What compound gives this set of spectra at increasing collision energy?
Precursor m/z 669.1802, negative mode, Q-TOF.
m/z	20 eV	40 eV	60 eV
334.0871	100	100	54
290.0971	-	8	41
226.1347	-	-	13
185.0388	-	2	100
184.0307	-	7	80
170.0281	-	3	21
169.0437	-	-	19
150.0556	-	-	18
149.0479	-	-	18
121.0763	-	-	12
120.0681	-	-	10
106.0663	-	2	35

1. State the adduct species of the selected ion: [2M-H]-
2. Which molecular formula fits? C15H17N3O4S
3. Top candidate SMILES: CN(c1ccc(C(=O)O)cc1)S(=O)(=O)c1cnc2n1CCCC2
4. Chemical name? 4-{N-methyl-5H,6H,7H,8H-imidazo[1,2-a]pyridine-3-sulfonamido}benzoic acid
